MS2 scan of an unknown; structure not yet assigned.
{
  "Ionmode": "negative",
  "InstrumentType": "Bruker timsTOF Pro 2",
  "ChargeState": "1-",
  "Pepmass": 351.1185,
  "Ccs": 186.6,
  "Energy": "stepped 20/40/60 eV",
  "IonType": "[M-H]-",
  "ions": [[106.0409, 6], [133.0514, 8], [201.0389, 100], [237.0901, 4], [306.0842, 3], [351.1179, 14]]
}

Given [M-H]-, one obtains M = 351.1185 + 1.0073 = 352.1258 Da.
Of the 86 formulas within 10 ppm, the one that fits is C15H15F3N6O (-0.5 ppm, RDBE 10).
Can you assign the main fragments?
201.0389 C7H4F3N4-, loss of C8H10N2O
133.0514 C6H5N4-, loss of C9H9F3N2O
Substructure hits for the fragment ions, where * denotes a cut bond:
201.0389 *c1cc(C)nc2nc(C(F)(F)F)nn12
133.0514 *c1nc2nc(C)cc(*)n2n1
Compound: 2-{[5-methyl-2-(trifluoromethyl)-[1,2,4]triazolo[1,5-a]pyrimidin-7-yl][(pyridin-3-yl)methyl]amino}ethan-1-ol. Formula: C15H15F3N6O. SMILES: Cc1cc(N(CCO)Cc2cccnc2)n2nc(C(F)(F)F)nc2n1.
